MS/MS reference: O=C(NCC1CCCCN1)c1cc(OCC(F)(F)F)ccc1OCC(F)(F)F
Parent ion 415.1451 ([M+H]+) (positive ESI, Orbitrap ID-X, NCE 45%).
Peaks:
44.0494; 12 C2H6N+ / 56.0493; 5 C3H6N+ / 79.0540; 12 C6H7+ / 81.0696; 59 C6H9+ / 82.0649; 10 C5H8N+ / 84.0805; 10 C5H10N+ / 97.0883; 4 C6H11N+ / 98.0962; 100 C6H12N+ / 232.0966; 22 C13H14NO3+ / 236.0285; 2 / 237.0170; 4 / 253.0283; 2 C10H6F5O2+ / 298.1047; 2 C15H15F3NO2+ / 301.0293; 100 C11H7F6O3+ / 315.1074; 9 C15H16F3NO3+ / 398.1183; 37 C17H18F6NO3+
